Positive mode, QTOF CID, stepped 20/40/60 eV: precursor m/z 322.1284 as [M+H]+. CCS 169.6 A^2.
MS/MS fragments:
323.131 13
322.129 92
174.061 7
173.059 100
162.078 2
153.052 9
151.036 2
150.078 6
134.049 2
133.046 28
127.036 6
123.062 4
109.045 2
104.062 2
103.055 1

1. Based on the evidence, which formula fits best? C15H14F3N5
2. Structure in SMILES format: Cc1cc(C(F)(F)F)ccc1CNc1ncnc2c1ncn2C
